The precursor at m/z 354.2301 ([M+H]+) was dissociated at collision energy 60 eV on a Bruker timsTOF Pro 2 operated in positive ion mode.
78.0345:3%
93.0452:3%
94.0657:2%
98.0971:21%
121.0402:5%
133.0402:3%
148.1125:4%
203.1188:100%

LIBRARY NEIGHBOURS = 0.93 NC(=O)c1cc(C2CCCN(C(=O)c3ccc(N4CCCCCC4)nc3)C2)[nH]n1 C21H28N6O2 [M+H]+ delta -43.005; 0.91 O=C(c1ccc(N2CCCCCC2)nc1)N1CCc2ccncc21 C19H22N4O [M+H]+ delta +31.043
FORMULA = C20H27N5O
SMILES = O=C(c1ccc(N2CCCCCC2)nc1)N1CCCC(c2ccn[nH]2)C1
